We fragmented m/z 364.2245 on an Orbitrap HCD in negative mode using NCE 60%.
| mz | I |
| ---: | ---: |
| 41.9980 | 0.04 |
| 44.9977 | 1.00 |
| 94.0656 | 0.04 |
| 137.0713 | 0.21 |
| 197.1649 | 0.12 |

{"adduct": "[M+HCOO]-", "neutral_mass": "319.2260", "precursor_ion": "C19H30N3O4-", "formula": "C18H29N3O2", "groups": "amide, piperidine", "smiles": "CCCCNC(=O)CC1CCN(C(=O)c2[nH]c(C)cc2C)CC1"}
